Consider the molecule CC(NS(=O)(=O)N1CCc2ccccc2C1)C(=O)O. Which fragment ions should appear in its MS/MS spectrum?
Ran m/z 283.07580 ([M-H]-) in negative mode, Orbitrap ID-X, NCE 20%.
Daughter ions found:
63.96205 (5, O2S-), 64.96979 (82, HO2S-), 105.99636 (69, C2H4NO2S-), 149.98613 (100, C3H4NO4S-), 283.07532 (4, C12H15N2O4S-)
